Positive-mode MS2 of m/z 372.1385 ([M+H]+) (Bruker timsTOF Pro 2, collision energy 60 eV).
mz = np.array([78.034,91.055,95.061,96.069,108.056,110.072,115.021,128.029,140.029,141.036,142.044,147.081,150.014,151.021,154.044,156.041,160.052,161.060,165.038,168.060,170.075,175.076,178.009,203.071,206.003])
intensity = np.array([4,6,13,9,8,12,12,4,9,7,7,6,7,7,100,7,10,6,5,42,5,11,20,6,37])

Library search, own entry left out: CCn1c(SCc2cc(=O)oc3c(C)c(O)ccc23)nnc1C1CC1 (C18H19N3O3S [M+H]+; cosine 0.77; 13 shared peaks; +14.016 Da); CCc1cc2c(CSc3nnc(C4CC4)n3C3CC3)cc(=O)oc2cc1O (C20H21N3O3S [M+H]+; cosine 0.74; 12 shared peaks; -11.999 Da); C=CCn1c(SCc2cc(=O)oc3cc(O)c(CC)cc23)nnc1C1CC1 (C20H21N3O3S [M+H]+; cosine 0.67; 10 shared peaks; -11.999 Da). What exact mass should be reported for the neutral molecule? 371.1304. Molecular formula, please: C19H21N3O3S. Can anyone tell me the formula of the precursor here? C19H22N3O3S+. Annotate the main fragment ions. 175.076 C11H11O2+; 168.060 C7H10N3S+; 154.044 C6H8N3S+; 140.029 C5H6N3S+; 110.072 C5H8N3+. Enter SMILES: CCc1cc2c(CSc3nnc(C4CC4)n3CC)cc(=O)oc2cc1O.
